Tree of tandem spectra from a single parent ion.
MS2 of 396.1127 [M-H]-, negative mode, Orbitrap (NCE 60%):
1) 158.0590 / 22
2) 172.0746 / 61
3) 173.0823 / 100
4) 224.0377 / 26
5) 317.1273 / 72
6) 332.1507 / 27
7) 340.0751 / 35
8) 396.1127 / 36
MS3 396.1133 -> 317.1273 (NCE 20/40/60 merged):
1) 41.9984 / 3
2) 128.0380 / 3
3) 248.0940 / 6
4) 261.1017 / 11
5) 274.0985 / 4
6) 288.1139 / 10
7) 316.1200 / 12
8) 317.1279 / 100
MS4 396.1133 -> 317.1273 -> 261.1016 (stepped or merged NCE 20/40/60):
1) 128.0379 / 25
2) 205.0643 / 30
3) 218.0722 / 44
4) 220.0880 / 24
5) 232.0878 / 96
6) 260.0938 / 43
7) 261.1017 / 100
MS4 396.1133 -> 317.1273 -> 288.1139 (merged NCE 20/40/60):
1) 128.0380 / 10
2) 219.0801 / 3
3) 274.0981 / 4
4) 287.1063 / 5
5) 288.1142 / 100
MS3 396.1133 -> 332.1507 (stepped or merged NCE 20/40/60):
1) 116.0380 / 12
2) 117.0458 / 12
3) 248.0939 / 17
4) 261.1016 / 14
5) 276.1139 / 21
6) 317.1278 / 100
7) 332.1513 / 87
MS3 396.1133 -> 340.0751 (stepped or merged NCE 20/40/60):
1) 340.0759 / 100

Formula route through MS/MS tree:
C19H18N5O3S- -(C2H4N2)-> C17H14N3O3S-
- Suggest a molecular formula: C19H19N5O3S
- Tentative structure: Cn1cnnc1-c1ccc(NS(=O)(=O)c2ccc(N3CCCC3=O)cc2)cc1
- Any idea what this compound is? N-[4-(4-methyl-4H-1,2,4-triazol-3-yl)phenyl]-4-(2-oxopyrrolidin-1-yl)benzenesulfonamide
